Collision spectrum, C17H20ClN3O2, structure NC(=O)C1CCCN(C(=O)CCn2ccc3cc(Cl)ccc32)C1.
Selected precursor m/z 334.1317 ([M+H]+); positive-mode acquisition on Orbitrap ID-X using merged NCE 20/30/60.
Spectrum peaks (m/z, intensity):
Ion m/z	norm. int.
56.0494	3.9
69.0697	3.9
84.0806	47.3
100.0755	4.5
111.0916	4.6
112.0756	61.2
124.0756	3.9
127.0865	4.3
128.0494	4.1
129.1022	38.2
164.0261	100.0
166.0863	25.7
183.1130	17.7
206.0369	5.7
317.1054	18.9
334.1320	25.0
